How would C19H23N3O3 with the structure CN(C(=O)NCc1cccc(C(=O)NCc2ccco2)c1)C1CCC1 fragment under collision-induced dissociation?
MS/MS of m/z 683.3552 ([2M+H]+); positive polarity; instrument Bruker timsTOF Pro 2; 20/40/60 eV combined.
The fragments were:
large (> 30 %) at m/z 342.182 [C19H24N3O3+].
medium (5–30 %) at m/z 245.130 [C14H17N2O2+], 81.035 [C5H5O+], 260.140 [C14H18N3O2+], 86.097 [C5H12N+], 191.082 [C10H11N2O2+].
small (≤ 5 %) at m/z 288.135 [C15H18N3O3+], 84.082 [C5H10N+], 160.040 [C9H6NO2+].
Collision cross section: 249.1
